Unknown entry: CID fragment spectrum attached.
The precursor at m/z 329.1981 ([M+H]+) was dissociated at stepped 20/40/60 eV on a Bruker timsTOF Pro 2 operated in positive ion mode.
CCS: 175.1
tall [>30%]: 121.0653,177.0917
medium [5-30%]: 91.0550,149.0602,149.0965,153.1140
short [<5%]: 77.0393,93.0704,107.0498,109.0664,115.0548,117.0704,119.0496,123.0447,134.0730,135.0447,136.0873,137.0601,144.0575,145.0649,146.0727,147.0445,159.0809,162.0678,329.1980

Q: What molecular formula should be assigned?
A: C18H24N4O2
Q: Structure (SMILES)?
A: COc1ccc2c(c1)C(NCc1ccnc(N(C)C)n1)CCCO2
